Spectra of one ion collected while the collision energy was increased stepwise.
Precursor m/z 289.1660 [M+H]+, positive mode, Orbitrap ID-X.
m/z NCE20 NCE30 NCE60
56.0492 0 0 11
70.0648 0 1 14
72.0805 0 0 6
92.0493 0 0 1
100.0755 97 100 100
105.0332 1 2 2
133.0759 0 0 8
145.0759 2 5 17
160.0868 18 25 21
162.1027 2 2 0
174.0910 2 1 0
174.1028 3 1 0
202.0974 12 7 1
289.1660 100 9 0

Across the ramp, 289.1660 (C15H21N4O2+) is the base peak at the low end and 100.0755 (C5H10NO+) at the high end.
FORMULA: C15H20N4O2
SMILES: Cn1c(CNC(=O)CN2CCOCC2)nc2ccccc21
